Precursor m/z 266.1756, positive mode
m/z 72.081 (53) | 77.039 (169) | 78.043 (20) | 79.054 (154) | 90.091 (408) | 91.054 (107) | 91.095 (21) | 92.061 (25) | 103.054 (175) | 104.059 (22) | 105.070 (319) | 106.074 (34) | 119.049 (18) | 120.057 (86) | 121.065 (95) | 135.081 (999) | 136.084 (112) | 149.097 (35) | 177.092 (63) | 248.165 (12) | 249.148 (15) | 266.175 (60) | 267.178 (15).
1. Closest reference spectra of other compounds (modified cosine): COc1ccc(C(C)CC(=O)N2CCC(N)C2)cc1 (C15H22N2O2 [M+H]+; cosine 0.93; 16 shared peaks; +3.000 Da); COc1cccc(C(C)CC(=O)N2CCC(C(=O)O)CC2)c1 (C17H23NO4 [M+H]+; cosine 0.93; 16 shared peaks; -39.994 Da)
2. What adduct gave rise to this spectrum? [M+H]+
3. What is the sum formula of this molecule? C15H23NO3
4. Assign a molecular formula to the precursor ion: C15H24NO3+
5. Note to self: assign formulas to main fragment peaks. 135.081 C9H11O+; 105.070 C8H9+; 90.091 C4H12NO+
6. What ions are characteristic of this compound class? 91.054 = benzyl/tropylium; 77.039 = phenyl
7. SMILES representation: CCC(CO)NC(=O)CC(C)c1cccc(OC)c1
8. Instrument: Bruker timsTOF Pro 2
9. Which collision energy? 20/40/60 eV combined
10. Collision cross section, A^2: 158.9
